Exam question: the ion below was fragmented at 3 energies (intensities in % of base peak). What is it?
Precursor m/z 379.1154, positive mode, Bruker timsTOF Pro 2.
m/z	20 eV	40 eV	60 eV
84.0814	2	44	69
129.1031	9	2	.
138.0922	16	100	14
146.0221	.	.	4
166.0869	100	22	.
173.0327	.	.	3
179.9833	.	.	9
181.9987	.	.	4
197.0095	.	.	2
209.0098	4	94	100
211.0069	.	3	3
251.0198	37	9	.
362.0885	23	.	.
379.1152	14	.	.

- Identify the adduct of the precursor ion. [M+H]+
- MS2 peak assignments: 362.0885 C15H16ClF3N3O2+; 251.0198 C9H7ClF3N2O+; 166.0869 C9H12NO2+; 84.0814 C5H10N+
- What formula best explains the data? C15H18ClF3N4O2
- Identify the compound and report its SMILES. FC(F)(F)c1cnc(NCCC(=O)N2CCCCC2C(N)=O)c(Cl)c1
